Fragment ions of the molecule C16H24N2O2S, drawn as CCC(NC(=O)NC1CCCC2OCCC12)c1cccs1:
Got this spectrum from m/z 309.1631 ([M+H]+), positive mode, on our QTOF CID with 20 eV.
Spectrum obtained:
strong (>30%): 125.043 142.124 185.129 309.164
medium (5-30%): 97.012 101.072 107.086 125.097 185.074
weak (<5%): 79.055 168.103
Ion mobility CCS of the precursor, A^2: 172.4
